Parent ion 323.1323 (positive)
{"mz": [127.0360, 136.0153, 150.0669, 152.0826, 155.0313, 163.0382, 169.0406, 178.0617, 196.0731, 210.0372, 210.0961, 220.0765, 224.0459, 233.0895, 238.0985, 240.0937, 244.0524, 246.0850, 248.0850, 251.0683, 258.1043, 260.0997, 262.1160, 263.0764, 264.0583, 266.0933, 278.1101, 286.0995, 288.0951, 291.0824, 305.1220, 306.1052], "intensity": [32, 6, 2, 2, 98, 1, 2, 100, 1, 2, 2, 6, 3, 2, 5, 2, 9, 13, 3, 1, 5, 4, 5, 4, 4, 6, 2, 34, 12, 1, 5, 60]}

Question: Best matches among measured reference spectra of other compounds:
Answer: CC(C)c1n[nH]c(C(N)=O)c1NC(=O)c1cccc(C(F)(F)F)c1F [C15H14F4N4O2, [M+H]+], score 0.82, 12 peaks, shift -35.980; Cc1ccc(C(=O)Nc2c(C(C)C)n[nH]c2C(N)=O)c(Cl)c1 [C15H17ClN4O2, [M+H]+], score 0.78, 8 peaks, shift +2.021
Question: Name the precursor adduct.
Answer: [M+H]+
Question: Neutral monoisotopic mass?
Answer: 322.1241
Question: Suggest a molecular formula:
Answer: C15H16F2N4O2
Question: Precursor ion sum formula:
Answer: C15H17F2N4O2+
Question: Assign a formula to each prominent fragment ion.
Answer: 306.1052 C15H14F2N3O2+, 288.0951 C15H12F2N3O+, 286.0995 C15H13FN3O2+, 246.0850 C13H10F2N3+, 244.0524 C12H7FN3O2+, 178.0617 C8H8N3O2+, 155.0313 C8H5F2O+, 127.0360 C7H5F2+
Question: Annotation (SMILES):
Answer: CC(C)c1n[nH]c(C(N)=O)c1NC(=O)c1cccc(C(F)F)c1
Question: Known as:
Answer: 4-[3-(difluoromethyl)benzamido]-3-(propan-2-yl)-1H-pyrazole-5-carboxamide
Question: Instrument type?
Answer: Bruker timsTOF Pro 2
Question: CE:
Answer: 40 eV
Question: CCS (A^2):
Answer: 173.0
